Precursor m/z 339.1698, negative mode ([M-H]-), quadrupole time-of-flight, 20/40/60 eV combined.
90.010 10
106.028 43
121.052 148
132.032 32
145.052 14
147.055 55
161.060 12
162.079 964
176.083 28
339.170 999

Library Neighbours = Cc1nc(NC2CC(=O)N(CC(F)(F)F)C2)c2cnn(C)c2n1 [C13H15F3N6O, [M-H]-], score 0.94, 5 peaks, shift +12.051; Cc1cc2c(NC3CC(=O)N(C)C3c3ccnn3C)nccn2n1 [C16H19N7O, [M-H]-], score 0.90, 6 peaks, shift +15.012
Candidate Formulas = C16H20N8O (+3.1 ppm), C17H34Cl2S (+3.7 ppm), C12H25FN4O6 (+3.7 ppm), C11H20F4N8 (+7.0 ppm), C14H30Cl2N4O (-7.6 ppm); 39 CHNOPSFCl formulas within 10 ppm
Formula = C16H20N8O
Fragments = 162.079 C7H8N5-, 147.055 C8H7N2O-
Smiles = Cc1nc(NC2CC(=O)N(C)C2c2ccnn2C)c2cnn(C)c2n1
